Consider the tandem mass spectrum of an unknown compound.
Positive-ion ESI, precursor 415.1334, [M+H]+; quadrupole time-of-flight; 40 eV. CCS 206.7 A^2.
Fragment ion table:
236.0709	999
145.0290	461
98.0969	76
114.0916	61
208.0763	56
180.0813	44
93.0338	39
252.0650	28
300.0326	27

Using [M+H]+, the arithmetic 415.1334 - 1.0073 gives 414.1261 Da for M.
With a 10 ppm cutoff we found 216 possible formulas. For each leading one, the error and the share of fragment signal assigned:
C22H18N6OS -0.4 ppm, 98%
C22H24ClN2O2P -0.6 ppm, 100%
C21H22N2O5S +2.9 ppm, 100%
Explained-intensity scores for C21H22N2O5S and C22H24ClN2O2P are indistinguishable; the molecular formula is C21H22N2O5S (+2.9 ppm, RDBE 12).
Going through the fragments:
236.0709 C15H10NO2+, loss of C6H13NO3S
208.0763 C14H10NO+, loss of C7H13NO4S
145.0290 C9H5O2+, loss of C12H18N2O3S
114.0916 C6H12NO+, loss of C15H11NO4S
98.0969 C6H12N+, loss of C15H11NO5S
Substructure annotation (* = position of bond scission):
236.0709 *c1ccc(NC(=O)c2cc3ccccc3o2)cc1
145.0290 *C(=O)c1cc2ccccc2o1
114.0916 *N1CC(C)OC(C)C1
The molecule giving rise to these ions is CC1CN(S(=O)(=O)c2ccc(NC(=O)c3cc4ccccc4o3)cc2)CC(C)O1 (C21H22N2O5S).
Can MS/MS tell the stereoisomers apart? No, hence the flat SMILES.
